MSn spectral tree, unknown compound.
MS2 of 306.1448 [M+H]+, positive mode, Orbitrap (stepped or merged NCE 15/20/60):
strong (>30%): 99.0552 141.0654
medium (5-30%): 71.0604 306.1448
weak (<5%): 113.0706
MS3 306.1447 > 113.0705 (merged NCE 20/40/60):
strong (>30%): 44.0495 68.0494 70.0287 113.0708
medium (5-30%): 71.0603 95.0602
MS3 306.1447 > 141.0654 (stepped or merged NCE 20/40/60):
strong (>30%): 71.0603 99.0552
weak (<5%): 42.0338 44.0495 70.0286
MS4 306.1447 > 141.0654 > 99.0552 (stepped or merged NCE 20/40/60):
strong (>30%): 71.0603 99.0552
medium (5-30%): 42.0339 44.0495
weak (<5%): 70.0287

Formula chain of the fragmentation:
C15H20N3O4+ -(C10H11NO3)-> C5H9N2O+
C15H20N3O4+ -(C9H11NO2)-> C6H9N2O2+ -(C2H2O)-> C4H7N2O+
FORMULA: C15H19N3O4
SMILES: CCOC(=O)c1ccccc1NC(=O)CC1NCCNC1=O
